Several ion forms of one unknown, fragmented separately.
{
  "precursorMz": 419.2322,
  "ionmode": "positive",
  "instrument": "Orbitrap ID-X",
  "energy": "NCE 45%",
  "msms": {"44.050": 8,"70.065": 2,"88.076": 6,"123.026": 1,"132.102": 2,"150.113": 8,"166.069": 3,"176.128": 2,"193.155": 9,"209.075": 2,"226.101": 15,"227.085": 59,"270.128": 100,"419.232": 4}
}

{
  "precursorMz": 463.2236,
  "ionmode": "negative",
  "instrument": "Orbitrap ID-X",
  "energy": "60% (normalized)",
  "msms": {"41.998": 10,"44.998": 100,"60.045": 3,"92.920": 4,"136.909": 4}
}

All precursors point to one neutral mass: 418.2249 from 419.2322 as [M+H]+; 418.2254 from 463.2236 as [M+HCOO]-.
formula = C18H34N4O5S
fragments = from the [M+HCOO]- precursor, 41.998 CNO-
smiles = NCCOCCOCCOCCNC(=O)CCCCC1SCC2NC(=O)NC21
name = Biotin-PEG3-Amine
